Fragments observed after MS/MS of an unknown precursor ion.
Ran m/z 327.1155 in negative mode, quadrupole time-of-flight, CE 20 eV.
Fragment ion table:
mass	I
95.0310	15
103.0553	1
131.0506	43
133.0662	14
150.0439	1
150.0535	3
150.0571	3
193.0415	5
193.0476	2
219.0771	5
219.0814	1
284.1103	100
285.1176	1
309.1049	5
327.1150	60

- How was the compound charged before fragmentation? [M-H]-
- Neutral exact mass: 328.1223
- Annotate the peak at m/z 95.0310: C6H4F-
- From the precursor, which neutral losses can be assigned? H2O (water) to 309.1049; CHNO (isocyanic acid) to 284.1103
- What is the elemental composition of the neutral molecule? C18H17FN2O3
- Structure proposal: Fc1ccc(C(NC(=O)C2OCCc3ccccc32)C(N)=O)cc1
